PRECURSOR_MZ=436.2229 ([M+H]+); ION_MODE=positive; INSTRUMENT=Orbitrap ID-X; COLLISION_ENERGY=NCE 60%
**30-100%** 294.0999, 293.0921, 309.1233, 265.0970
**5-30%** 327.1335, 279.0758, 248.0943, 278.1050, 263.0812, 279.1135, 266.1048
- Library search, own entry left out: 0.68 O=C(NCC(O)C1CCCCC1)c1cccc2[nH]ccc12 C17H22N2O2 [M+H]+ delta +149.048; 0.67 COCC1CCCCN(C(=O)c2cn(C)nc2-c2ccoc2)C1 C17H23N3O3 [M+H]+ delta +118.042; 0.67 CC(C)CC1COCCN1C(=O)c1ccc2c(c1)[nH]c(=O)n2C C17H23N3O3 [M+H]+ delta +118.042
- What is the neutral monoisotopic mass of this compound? 435.2158
- Candidate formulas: C25H29N3O4 (-0.4 ppm), C15H27F2N9O4 (+0.5 ppm), C18H34FN5O2S2 (+4.2 ppm), C15H30ClF4N7O (+4.5 ppm); 55 CHNOPSFCl formulas within 5 ppm
- Formula: C25H29N3O4
- Fragment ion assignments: 309.1233 C18H17N2O3+; 294.0999 C17H14N2O3+; 293.0921 C17H13N2O3+; 279.1135 C17H15N2O2+; 278.1050 C17H14N2O2+; 265.0970 C16H13N2O2+; 263.0812 C16H11N2O2+; 248.0943 C16H12N2O+
- Rings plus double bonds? 13
- What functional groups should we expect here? amide, methoxy, aniline nitrogen, benzene ring, pyridine, piperidine
- Proposed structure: COc1ccc(Nc2cc(C(=O)N3CCCC(C)C3)nc3cc(OC)c(OC)cc23)cc1
- What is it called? 6,7-DIMETHOXY-N-(4-METHOXYPHENYL)-2-(3-METHYLPIPERIDINE-1-CARBONYL)QUINOLIN-4-AMINE
